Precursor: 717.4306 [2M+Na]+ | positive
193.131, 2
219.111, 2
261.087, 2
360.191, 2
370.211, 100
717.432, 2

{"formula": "C19H29N3O3", "fragments": "370.211 C19H29N3NaO3+", "groups": "amide, methoxy, urea, benzene ring", "smiles": "COc1ccccc1C(C)NC(=O)NCCC(=O)N1CCCCCC1", "instrument": "Bruker timsTOF Pro 2", "collision_energy": "20/40/60 eV combined", "ccs": "269.7"}
